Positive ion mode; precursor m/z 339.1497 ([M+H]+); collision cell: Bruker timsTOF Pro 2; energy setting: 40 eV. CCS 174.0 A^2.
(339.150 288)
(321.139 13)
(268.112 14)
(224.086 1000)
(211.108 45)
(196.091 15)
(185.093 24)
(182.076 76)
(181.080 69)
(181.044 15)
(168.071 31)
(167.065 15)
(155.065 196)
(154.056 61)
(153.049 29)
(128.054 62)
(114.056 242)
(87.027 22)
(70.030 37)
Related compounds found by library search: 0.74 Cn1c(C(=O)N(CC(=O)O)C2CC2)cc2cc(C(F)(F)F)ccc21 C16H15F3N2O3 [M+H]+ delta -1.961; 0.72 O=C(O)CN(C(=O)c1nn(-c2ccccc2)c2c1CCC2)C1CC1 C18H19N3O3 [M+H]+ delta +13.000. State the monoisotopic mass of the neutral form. 338.1413. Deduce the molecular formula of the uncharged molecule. C15H22N4O3S. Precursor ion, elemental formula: C15H23N4O3S+. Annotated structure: N1(C(=O)C(=O)N2CCN(c3nc(C)c(C)s3)CC2)CCOCC1.
